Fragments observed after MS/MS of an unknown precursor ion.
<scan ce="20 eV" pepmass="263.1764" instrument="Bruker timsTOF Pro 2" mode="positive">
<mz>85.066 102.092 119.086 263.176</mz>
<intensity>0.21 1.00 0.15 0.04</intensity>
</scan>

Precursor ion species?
[M+H]+
What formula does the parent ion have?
C15H23N2O2+
Determine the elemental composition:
C15H22N2O2
How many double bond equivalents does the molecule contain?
6
Which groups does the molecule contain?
urea; benzene ring
In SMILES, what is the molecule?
C1CC(NC(=O)NCc2ccccc2CC)CCO1
